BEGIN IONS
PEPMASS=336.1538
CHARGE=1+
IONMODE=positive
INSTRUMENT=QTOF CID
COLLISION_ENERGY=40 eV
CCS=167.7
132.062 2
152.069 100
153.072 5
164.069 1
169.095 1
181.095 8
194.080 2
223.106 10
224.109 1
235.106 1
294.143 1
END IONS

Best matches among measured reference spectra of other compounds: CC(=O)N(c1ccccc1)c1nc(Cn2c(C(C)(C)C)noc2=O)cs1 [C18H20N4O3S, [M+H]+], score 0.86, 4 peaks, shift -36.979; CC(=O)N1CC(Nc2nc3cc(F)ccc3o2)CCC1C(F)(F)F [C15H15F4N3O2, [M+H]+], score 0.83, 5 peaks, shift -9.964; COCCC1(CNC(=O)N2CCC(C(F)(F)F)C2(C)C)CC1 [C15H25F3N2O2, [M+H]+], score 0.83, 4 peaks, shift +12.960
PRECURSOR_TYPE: [M+H]+
What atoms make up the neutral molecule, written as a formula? C14H20F3N3O3
The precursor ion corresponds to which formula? C14H21F3N3O3+
Peak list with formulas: 223.106 C9H14F3N2O+; 181.095 C7H12F3N2+; 152.069 C6H9F3N+
Which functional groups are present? amide; piperidine; trifluoromethyl
Structural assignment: O=C(C)N1CC(NC(=O)C2CN(C(C)=O)C2)CCC1C(F)(F)F
